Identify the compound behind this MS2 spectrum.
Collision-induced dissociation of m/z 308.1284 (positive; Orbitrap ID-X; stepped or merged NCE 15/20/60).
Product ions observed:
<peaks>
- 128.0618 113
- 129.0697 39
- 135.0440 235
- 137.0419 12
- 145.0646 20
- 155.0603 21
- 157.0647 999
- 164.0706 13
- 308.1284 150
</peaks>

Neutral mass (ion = [M+H]+): 308.1284 - 1.0073 = 307.1211 Da.
Even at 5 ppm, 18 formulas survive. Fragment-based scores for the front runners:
C19H17NO3 +0.9 ppm, 98%
C9H15F2N7O3 +2.2 ppm, 100%
C13H18N5O2P +4.3 ppm, 99%
Candidate C19H17NO3 preferred (+0.9 ppm, RDBE 12); candidates such as C9H15F2N7O3 achieve the same coverage only with more heteroatom kinds.
Fragments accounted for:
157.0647 C11H9O+, loss of C8H9NO2
135.0440 C8H7O2+, loss of C11H11NO; methylenedioxybenzyl or methoxybenzoyl
129.0697 C10H9+, loss of C9H9NO3
128.0618 C10H8+, loss of C9H10NO3
Substructures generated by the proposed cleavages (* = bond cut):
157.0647 *Cc1ccc(-c2ccoc2)cc1
135.0440 *C(=O)c1ccc(OC)cc1
Note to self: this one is COc1ccc(C(=O)NCc2ccc(-c3ccoc3)cc2)cc1, C19H17NO3.
Be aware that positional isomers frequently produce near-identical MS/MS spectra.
